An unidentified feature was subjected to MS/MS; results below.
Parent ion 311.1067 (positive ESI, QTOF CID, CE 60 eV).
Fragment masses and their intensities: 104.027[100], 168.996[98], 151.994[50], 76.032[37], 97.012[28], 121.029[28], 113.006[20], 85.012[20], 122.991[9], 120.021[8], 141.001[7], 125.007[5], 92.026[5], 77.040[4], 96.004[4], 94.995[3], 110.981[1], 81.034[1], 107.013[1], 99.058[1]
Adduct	[M+H]+
Diagnostic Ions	77.040 = phenyl
Formula	C14H18N2O4S
Rdbe	7
Smiles	CC(C)S(=O)(=O)c1ccccc1C(=O)N1CC(=O)N(C)C1
Name	3-methyl-1-[2-(propane-2-sulfonyl)benzoyl]imidazolidin-4-one
